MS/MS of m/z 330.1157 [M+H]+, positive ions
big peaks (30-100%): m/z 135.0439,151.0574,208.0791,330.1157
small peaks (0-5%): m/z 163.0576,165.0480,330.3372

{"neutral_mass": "329.1086", "formula": "C18H19NO3S", "diagnostic_ions": "135.0439 = methylenedioxybenzyl or methoxybenzoyl", "groups": "amide, benzene ring, thiophene", "smiles": "O=C(NCc1ccc2c(c1)OCO2)C1(c2cccs2)CCCC1", "instrument": "Orbitrap ID-X", "collision_energy": "NCE 15%"}
